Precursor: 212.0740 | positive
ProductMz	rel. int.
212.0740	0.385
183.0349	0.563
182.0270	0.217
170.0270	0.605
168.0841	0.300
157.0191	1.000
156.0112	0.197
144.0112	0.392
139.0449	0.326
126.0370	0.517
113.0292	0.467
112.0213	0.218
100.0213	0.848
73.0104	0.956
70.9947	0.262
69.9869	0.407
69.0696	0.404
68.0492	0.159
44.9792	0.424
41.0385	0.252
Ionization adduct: [M+H]+
Identify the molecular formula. C10H13NO2S
Give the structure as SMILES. C1CCCC1c1nc(C)c(C(=O)O)s1
Which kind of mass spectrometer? Orbitrap ID-X
Collision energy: 60% (normalized)
